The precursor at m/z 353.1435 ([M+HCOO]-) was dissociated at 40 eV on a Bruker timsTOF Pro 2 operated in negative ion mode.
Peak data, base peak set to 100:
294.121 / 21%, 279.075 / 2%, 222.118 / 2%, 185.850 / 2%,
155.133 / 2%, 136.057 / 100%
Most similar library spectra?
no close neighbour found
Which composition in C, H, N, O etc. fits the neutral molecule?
C15H18F2N4O
Groups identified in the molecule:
urea; benzene ring; pyrazole; aryl fluoride
Q: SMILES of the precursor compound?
CC(NC(=O)NCCc1ccc(F)cc1F)c1cnn(C)c1
Record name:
1-[2-(2,4-difluorophenyl)ethyl]-3-[1-(1-methyl-1H-pyrazol-4-yl)ethyl]urea
